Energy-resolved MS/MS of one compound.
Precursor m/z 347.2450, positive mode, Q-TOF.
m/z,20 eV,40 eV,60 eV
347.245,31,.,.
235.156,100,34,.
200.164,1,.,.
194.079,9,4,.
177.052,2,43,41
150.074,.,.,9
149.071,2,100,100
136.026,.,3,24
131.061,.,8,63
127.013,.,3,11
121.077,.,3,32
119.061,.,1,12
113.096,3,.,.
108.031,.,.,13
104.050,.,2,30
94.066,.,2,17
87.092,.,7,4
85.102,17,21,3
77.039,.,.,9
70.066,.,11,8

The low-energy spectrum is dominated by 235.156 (C12H19N4O+), the high-energy spectrum by 149.071 (C8H9N2O+).
{"adduct": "[M+H]+", "fragments": "235.156 C12H19N4O+, 149.071 C8H9N2O+, 131.061 C8H7N2+, 121.077 C7H9N2+, 119.061 C7H7N2+, 108.031 C5H4N2O+, 104.050 C7H6N+, 94.066 C6H8N+", "formula": "C19H30N4O2", "smiles": "CCCC(CC)C(=O)N1CCC(NC(=O)c2cncnc2C(C)C)C1"}
